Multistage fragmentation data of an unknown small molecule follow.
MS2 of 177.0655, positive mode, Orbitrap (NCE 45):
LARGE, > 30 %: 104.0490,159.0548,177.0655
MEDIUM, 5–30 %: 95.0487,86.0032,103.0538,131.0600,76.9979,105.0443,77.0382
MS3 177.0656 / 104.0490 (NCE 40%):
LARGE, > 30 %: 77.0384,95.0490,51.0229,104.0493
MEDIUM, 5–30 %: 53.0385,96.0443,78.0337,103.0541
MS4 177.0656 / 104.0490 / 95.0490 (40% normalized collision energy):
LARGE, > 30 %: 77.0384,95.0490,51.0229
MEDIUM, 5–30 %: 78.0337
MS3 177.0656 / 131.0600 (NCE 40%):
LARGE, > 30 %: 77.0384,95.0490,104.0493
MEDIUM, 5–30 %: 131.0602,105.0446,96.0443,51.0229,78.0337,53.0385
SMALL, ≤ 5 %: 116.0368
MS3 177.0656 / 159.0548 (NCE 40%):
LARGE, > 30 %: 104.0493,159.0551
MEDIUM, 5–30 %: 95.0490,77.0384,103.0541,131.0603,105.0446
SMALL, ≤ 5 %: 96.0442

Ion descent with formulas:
C9H9N2O2+, minus CH2O2 gives C8H7N2+
C9H9N2O2+, minus H2O gives C9H7N2O+
What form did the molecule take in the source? [M+H]+. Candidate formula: C9H8N2O2. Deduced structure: Cc1ccc2[nH]nc(C(=O)O)c2c1.
